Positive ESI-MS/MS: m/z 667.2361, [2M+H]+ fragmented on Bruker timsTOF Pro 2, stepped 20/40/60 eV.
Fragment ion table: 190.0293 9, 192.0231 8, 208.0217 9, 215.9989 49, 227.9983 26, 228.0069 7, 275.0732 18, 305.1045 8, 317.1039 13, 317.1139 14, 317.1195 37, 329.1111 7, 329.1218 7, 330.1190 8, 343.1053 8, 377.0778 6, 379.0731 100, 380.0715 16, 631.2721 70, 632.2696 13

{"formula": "C16H19N3O3S", "groups": "amide; sulfonamide; benzene ring", "smiles": "CCc1cccc2c1N(C(=O)c1cc(S(N)(=O)=O)cn1C)CC2"}
